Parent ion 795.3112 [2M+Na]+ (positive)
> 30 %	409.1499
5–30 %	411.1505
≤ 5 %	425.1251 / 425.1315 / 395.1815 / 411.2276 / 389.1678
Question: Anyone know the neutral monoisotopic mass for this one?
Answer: 386.1622
Question: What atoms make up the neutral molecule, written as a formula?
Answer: C19H23ClN6O
Question: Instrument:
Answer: Bruker timsTOF Pro 2
Question: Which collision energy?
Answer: 40 eV
Question: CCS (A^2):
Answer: 278.3
